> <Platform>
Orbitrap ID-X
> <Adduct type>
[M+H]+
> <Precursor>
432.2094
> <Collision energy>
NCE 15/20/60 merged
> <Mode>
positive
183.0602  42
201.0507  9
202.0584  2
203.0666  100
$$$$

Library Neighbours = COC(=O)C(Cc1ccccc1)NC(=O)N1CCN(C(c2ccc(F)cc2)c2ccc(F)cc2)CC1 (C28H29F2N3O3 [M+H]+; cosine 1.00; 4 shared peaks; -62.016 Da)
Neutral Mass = 431.2020
Formula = C23H27F2N3O3
Name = N-({4-[bis(4-fluorophenyl)methyl]piperazin-1-yl}carbonyl)-L-valine
Smiles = CC(C)C(NC(=O)N1CCN(C(c2ccc(F)cc2)c2ccc(F)cc2)CC1)C(=O)O
